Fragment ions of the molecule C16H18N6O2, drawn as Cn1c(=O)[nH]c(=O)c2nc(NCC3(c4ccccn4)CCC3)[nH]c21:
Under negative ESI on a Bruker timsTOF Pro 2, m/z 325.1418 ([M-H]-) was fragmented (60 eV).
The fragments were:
165.0414:100[C6H5N4O2-] 192.0527:99[C7H6N5O2-] 179.0447:89[C6H5N5O2-] 121.0147:84[C4HN4O-] 158.0715:49 93.0212:46 149.0466:37[C6H5N4O-] 136.0387:34 164.0211:28[C5H2N5O2-] 150.0177:28[C5H2N4O2-] 281.0788:25[C13H9N6O2-]
Ion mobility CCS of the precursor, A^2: 180.9
